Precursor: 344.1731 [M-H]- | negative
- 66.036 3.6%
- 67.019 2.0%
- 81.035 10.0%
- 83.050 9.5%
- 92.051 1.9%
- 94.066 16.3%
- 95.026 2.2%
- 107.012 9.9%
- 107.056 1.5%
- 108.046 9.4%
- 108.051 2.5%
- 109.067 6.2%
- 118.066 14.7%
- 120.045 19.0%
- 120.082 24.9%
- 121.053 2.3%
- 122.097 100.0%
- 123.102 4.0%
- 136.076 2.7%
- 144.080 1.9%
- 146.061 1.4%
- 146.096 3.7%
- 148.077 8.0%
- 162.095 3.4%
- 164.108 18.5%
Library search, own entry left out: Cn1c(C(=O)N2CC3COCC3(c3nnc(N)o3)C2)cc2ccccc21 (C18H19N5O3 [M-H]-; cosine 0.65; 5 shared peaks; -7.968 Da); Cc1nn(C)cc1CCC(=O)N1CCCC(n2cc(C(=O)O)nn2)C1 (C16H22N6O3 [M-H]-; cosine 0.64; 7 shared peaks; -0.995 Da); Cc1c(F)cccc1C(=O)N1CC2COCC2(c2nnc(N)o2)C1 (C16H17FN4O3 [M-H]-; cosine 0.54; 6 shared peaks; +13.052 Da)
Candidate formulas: C17H23N5O3 (+0.8 ppm), C11H24N9O2P (+3.8 ppm), C11H28ClN5O5 (+7.2 ppm), C15H30F3NS2 (+9.3 ppm); 37 CHNOPSFCl formulas within 10 ppm
Best-fit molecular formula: C17H23N5O3
Annotate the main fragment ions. 122.097 C8H12N-, 120.082 C8H10N-, 120.045 C7H6NO-
Functional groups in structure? amide; urea; piperidine; furan; pyrazole
Proposed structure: CNC(=O)Cn1cc(NC(=O)N2CCCCC2c2ccc(C)o2)cn1
Instrument: Bruker timsTOF Pro 2
Energy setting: 60 eV
CCS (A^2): 194.5
